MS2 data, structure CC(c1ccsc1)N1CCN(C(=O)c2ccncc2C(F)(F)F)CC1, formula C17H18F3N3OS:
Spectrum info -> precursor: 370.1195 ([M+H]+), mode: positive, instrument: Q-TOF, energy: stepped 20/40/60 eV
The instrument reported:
Intense: 111.027 / 260.101
Moderate: 77.040 / 174.017 / 240.095
Faint: 146.022 / 217.059
Ion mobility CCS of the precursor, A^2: 181.7
